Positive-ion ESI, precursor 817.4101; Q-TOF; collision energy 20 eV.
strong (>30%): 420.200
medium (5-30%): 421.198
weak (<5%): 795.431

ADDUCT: [2M+Na]+
FORMULA: C21H27N5O3
FRAGMENTS: 420.200 C21H27N5NaO3+
